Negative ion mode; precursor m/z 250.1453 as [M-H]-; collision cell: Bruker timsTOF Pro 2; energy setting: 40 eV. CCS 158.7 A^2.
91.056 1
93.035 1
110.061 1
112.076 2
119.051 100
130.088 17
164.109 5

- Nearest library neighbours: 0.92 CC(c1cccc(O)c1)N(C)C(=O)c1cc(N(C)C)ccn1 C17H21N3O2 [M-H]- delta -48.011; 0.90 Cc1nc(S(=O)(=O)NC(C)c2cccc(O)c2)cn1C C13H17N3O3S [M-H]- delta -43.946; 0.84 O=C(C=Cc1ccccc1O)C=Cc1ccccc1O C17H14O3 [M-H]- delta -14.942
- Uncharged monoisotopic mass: 251.1521
- What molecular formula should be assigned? C14H21NO3
- Annotate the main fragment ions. 164.109 C10H14NO-, 130.088 C6H12NO2-, 119.051 C8H7O-
- Translate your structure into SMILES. CCN(CCCC(=O)O)C(C)c1cccc(O)c1
